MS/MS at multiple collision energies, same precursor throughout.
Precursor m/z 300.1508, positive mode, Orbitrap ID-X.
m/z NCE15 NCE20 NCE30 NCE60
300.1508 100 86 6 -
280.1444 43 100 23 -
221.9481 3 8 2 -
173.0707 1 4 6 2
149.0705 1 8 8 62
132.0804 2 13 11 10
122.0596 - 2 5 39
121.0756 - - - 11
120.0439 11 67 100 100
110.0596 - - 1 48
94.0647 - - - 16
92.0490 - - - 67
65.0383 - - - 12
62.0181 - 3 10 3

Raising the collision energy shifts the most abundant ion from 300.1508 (C17H19FN3O+) to 120.0439 (C7H6NO+).
{"adduct": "[M+H]+", "fragments": "280.1444 C17H18N3O+; 149.0705 C8H9N2O+; 132.0804 C9H10N+; 122.0596 C7H8NO+; 121.0756 C7H9N2+; 120.0439 C7H6NO+; 110.0596 C6H8NO+; 94.0647 C6H8N+", "formula": "C17H18FN3O", "smiles": "Cc1ccc(C(=O)N2CCC(F)(c3cccnc3)CC2)cn1"}
